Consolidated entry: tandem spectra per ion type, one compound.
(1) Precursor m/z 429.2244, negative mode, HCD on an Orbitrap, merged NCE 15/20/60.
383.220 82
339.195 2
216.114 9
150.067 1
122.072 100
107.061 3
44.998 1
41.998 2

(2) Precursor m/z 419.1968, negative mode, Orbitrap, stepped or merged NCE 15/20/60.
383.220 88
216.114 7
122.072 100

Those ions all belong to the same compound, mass 384.2262 from 429.2244 as [M+HCOO]-, 384.2274 from 419.1968 as [M+Cl]-.
Question: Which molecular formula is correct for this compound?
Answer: C20H28N6O2
Question: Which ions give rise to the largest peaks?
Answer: from the [M+Cl]- precursor, 383.220 C20H27N6O2-; 216.114 C12H14N3O-; 122.072 C6H8N3-
Question: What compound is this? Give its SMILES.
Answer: CC1Cc2c(C(=O)N3CCC(n4nnc5c4CCCC5)CC3)n[nH]c2C(C)O1
